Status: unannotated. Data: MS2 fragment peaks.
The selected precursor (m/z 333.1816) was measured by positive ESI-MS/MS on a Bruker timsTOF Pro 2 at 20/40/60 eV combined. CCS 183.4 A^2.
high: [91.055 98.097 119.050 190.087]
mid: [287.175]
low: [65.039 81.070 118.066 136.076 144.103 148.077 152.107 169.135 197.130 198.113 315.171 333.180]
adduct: [M+H]+
neutral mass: 332.1736
precursor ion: C18H25N2O4+
fragments: 287.175 C17H23N2O2+, 190.087 C11H12NO2+, 119.050 C8H7O+, 98.097 C6H12N+, 91.055 C7H7+
neutral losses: CH2O2 (formic acid (or H2O + CO)) to 287.175
formula: C18H24N2O4
rdbe: 8
groups: carboxylic acid, amide, benzene ring
smiles: Cc1ccccc1C(=O)NCCC(=O)NC1(C(=O)O)CCCCC1
name: 1-{3-[(2-methylphenyl)formamido]propanamido}cyclohexane-1-carboxylic acid
